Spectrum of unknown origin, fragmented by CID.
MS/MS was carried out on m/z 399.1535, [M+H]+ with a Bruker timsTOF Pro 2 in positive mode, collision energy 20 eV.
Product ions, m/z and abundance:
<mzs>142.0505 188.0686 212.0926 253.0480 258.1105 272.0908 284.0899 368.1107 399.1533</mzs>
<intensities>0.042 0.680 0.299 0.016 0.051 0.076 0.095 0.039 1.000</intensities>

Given [M+H]+, one obtains M = 399.1535 - 1.0073 = 398.1462 Da.
Mass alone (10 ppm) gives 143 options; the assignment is C19H21F3N2O4, error +2.2 ppm, RDBE 9.
Main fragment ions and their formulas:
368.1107 C18H17F3NO4+, loss of methylamine (CH5N)
284.0899 C14H13F3NO2+, loss of C5H9NO2
258.1105 C13H15F3NO+, loss of C6H7NO3
212.0926 C10H14NO4+, loss of C9H8F3N
188.0686 C9H9F3N+, loss of C10H13NO4
Solution: 1-{1-methyl-6-oxo-2-[4-(trifluoromethyl)phenyl]piperidine-3-carbonyl}pyrrolidine-3-carboxylic acid (C19H21F3N2O4), SMILES CN1C(=O)CCC(C(=O)N2CCC(C(=O)O)C2)C1c1ccc(C(F)(F)F)cc1.
